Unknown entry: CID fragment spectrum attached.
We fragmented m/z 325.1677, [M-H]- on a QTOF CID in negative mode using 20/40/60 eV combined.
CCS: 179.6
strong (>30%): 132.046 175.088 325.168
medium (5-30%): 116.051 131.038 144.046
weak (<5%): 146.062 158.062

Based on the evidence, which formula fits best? C18H22N4O2
List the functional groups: amide, lactam, benzene ring, pyrazole
Known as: N-[2-(2-oxo-2,3-dihydro-1H-indol-1-yl)ethyl]-2-(1,3,5-trimethyl-1H-pyrazol-4-yl)acetamide
SMILES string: Cc1nn(C)c(C)c1CC(=O)NCCN1C(=O)Cc2ccccc21
